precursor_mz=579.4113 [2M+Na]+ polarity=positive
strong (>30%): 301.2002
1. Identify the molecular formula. C15H26N4O
2. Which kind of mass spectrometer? Bruker timsTOF Pro 2
3. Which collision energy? stepped 20/40/60 eV
4. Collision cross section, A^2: 243.6
